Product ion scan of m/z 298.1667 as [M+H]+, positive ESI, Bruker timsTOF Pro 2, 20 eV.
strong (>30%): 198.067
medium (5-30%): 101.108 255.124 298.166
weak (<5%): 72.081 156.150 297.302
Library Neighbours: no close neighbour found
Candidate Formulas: C8H21ClFN9 (+0.6 ppm), C13H28FNOS2 (-0.7 ppm), C16H19N5O (+1.6 ppm), C8H23N7O3S (+3.8 ppm); 19 CHNOPSFCl formulas within 10 ppm
Formula: C16H19N5O
Precursor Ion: C16H20N5O+
Fragments: 255.124 C14H15N4O+; 198.067 C11H8N3O+; 101.108 C5H13N2+
Rdbe: 10
Smiles: CN(C)C1CN(C(=O)Nc2cnc(-c3ccccc3)nc2)C1
